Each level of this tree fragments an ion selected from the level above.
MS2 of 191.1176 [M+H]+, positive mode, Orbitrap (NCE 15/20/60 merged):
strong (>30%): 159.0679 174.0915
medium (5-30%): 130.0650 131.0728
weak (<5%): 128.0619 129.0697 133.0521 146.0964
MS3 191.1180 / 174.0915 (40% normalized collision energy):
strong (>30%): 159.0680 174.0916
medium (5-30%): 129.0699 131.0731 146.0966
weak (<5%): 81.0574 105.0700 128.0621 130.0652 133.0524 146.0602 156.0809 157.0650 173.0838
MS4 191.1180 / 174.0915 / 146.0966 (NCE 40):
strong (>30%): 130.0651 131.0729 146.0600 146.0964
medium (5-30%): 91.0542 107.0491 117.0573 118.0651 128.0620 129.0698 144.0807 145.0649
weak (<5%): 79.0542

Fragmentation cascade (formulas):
C11H15N2O+, minus H3N gives C11H12NO+, minus CO gives C10H12N+
Formula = C11H14N2O
Name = 2-Methyl-5-hydroxytryptamine
Smiles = Cc1[nH]c2ccc(O)cc2c1CCN
